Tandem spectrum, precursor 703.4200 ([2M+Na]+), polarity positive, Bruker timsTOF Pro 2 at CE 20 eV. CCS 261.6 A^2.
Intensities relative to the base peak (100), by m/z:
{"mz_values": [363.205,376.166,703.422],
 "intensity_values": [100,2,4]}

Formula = C21H28N2O2
